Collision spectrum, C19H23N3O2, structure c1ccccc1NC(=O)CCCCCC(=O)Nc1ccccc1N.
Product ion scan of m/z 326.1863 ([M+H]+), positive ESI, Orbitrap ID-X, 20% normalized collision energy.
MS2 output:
msms = {94.065: (3, "C6H8N+"), 109.076: (4, "C6H9N2+"), 120.044: (10, "C7H6NO+"), 125.060: (8, "C7H9O2+"), 143.070: 2, 172.112: (2, "C12H14N+"), 190.123: (3, "C12H16NO+"), 200.107: (7, "C13H14NO+"), 215.118: (48, "C13H15N2O+"), 218.118: (100, "C13H16NO2+"), 233.129: (94, "C13H17N2O2+"), 308.176: (12, "C19H22N3O+"), 326.186: (11, "C19H24N3O2+")}
